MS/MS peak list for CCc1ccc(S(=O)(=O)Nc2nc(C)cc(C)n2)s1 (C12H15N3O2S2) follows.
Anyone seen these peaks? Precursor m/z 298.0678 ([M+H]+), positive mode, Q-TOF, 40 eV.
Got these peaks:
mz,intensity,formula
77.0387,14,
78.0428,9,
81.0449,27,
95.0606,79,C5H7N2+
99.0267,48,C5H7S+
107.0606,19,C6H7N2+
111.0265,10,C6H7S+
122.0719,61,C6H8N3+
123.0792,27,
127.0217,18,
174.9887,16,C6H7O2S2+
186.0339,100,C6H8N3O2S+
